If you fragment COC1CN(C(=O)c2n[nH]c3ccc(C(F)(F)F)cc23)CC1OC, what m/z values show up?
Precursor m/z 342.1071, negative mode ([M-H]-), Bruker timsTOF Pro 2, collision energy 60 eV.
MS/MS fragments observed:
# mz, intensity, ion
185.0333, 100, C8H4F3N2-
165.0273, 31, C8H3F2N2-
145.0205, 20, C8H2FN2-
183.0175, 19, C8H2F3N2-
98.0043, 11, 
184.0171, 10, 
125.0150, 8, C8HN2-
156.0196, 7, C8H2N3O-
278.0556, 2, C13H7F3N3O-
Ion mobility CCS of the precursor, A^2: 178.5
